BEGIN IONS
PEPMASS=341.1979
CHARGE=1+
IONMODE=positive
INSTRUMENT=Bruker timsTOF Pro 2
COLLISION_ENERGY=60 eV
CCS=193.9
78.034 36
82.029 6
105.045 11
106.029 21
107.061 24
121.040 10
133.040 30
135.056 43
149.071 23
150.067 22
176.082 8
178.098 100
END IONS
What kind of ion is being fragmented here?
[M+H]+
What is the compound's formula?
C19H24N4O2
What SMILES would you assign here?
CCNC(=O)c1ccc(NCC(=O)Nc2c(C)cc(C)cc2C)nc1
